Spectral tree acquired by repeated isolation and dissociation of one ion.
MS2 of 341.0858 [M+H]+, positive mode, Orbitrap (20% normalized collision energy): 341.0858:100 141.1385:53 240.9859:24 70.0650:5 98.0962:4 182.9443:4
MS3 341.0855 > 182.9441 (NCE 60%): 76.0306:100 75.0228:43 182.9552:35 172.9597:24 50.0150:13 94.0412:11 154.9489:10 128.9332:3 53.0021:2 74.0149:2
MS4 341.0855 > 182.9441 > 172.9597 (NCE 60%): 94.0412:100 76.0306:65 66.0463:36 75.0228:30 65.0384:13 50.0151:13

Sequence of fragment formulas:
C15H22BrN2O2+ -(C8H18N2O)-> C7H4BrO+
Q: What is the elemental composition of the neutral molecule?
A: C15H21BrN2O2
Q: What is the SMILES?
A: CC(CN1CCN(C)CC1)OC(=O)c1cccc(Br)c1
